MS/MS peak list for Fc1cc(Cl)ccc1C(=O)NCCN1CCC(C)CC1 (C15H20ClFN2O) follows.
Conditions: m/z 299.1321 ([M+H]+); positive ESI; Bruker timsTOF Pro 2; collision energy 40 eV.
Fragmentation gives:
strong (>30%): 156.986 200.028
medium (5-30%): 100.113
weak (<5%): 126.129 128.991
